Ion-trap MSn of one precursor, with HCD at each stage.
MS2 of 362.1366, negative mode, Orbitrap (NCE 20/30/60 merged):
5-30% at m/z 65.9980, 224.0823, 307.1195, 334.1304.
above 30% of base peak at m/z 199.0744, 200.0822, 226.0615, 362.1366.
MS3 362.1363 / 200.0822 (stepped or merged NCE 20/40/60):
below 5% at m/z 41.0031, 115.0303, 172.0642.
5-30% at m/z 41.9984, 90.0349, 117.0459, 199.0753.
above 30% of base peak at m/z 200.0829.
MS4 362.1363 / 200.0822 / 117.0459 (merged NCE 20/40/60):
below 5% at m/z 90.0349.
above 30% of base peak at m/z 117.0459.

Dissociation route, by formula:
C18H16N7O2-, minus C7H6N4O gives C11H10N3O-
Adduct:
[M-H]-
What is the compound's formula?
C18H17N7O2
Suggested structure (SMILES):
Cc1cc(=O)[nH]c(-c2cccc(NC(=O)c3cn(CCCC#N)nn3)c2)n1
